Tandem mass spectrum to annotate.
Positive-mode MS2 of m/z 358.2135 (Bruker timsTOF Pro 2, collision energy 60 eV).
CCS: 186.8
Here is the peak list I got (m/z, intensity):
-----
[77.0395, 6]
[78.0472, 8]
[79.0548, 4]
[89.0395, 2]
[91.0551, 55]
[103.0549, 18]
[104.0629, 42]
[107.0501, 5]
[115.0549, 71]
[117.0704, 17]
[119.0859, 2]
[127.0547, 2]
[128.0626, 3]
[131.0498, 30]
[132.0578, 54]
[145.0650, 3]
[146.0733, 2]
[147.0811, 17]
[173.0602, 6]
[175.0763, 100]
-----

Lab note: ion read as [M+H]+, so M = 358.2135 - 1.0073 = 357.2062 Da.
Candidates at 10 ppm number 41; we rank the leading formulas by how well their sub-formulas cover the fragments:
C13H27N9OS +0.8 ppm, 100%
C20H27N3O3 +2.7 ppm, 100%
C14H28N7O2P +5.6 ppm, 98%
C13H24FN9O2 +7.1 ppm, 98%
Candidate C20H27N3O3 preferred (+2.7 ppm, RDBE 9); candidates such as C13H27N9OS achieve the same coverage only with more heteroatom kinds.
Identify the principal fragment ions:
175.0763 C11H11O2+, loss of C9H17N3O
132.0578 C7H6N3+, loss of C13H22O3
131.0498 C9H7O+, loss of C11H21N3O2
115.0549 C9H7+, loss of C11H21N3O3
104.0629 C8H8+, loss of C12H20N3O3
103.0549 C8H7+, loss of C12H21N3O3
91.0551 C7H7+, loss of C13H21N3O3; benzyl/tropylium
We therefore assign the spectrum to COc1ccc(C(=O)N2CCC3C(C2)NC(=O)N3C(C)C)cc1C1CC1, a compound of formula C20H27N3O3.
